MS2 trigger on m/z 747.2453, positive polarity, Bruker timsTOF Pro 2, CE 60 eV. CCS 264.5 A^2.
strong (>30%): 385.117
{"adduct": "[2M+Na]+", "formula": "C16H21F3N2O2S"}
